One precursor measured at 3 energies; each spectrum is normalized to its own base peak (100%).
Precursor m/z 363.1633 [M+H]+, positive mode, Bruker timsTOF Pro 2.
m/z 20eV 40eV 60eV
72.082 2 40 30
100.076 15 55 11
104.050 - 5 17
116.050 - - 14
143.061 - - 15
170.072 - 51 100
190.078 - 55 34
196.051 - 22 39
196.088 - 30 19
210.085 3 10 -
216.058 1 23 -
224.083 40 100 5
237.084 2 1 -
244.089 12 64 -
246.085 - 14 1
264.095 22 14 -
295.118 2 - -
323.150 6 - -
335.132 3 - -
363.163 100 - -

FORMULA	C18H20F2N4O2
NAME	N-[5-(difluoromethyl)-1-phenyl-1H-pyrazol-4-yl]-1-(oxolan-3-yl)azetidine-3-carboxamide
SMILES	O=C(Nc1cnn(-c2ccccc2)c1C(F)F)C1CN(C2CCOC2)C1
